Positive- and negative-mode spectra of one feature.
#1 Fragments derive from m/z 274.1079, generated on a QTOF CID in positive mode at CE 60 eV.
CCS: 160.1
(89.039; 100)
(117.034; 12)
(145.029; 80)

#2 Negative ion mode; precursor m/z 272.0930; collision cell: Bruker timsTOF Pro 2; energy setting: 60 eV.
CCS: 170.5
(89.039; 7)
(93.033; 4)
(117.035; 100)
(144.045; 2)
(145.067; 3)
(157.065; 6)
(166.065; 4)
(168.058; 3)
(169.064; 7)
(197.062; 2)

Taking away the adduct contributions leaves 273.1006 from 274.1079 as [M+H]+, 273.1003 from 272.0930 as [M-H]-.
What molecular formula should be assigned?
C15H15NO4
Fragment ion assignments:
from the [M-H]- precursor, 166.065 C12H8N-, 117.035 C8H5O-, 93.033 C6H5O-, 89.039 C7H5-
Candidate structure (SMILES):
O=C(O)C1CCN(C(=O)c2coc3ccccc23)CC1
